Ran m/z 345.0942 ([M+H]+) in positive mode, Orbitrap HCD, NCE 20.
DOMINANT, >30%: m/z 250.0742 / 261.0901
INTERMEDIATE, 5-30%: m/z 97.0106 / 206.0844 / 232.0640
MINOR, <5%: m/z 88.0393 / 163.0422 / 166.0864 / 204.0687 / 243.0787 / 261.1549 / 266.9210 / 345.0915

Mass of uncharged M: 344.0864
So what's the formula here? C14H20N2O4S2
Which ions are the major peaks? 261.0901 C10H17N2O4S+; 232.0640 C9H14NO4S+; 206.0844 C8H16NO3S+; 97.0106 C5H5S+
Structural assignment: O=C(NCc1cccs1)N1CCOC2(CCS(=O)(=O)CC2)C1
